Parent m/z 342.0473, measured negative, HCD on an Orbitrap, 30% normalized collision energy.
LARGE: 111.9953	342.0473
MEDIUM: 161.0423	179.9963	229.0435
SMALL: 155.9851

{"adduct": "[M-H]-", "candidate_formulas": "C17H14ClN3OS (-0.1 ppm), C10H13F3N3O5P (+0.2 ppm), C8H15F5N3O2PS (+0.9 ppm); 50 CHNOPSFCl formulas within 5 ppm", "formula": "C17H14ClN3OS", "fragments": "229.0435 C12H9N2OS-; 111.9953 C5H3ClN-", "groups": "amide, benzene ring, pyridine, thiazole, aryl chloride", "smiles": "Cc1ccc(-c2csc(NC(=O)c3cccnc3Cl)n2)c(C)c1"}
